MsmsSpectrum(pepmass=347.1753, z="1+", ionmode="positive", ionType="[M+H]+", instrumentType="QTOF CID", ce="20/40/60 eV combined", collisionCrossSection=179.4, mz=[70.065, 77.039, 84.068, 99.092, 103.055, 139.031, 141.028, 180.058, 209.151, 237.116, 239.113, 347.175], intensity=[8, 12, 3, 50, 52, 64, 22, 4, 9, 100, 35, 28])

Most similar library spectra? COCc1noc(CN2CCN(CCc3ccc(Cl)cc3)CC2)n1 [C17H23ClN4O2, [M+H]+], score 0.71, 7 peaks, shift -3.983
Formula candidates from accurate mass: C17H23ClN6 (+2.2 ppm), C12H23FN8OS (-5.6 ppm), C20H21F3N2 (+6.8 ppm), C12H25F3N4O2S (+8.6 ppm); 53 CHNOPSFCl formulas within 10 ppm
Formula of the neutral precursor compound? C17H23ClN6
Assign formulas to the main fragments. 237.116 C13H18ClN2+, 209.151 C9H17N6+, 180.058 C10H11ClN+, 139.031 C8H8Cl+, 103.055 C8H7+, 99.092 C5H11N2+, 77.039 C6H5+, 70.065 C4H8N+
Please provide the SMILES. CC(c1ccccc1Cl)N1CCN(Cc2nnnn2C2CC2)CC1
